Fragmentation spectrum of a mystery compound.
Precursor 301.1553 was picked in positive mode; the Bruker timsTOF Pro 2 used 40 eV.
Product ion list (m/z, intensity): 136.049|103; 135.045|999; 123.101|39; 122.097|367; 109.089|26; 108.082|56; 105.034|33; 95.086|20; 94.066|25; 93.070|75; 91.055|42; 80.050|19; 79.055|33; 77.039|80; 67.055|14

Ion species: [M+H-H2O]+. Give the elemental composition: C17H22N2O4. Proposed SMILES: O1COc2cc(CNC(=O)CN3CCC(O)(C4CC4)C3)ccc21.
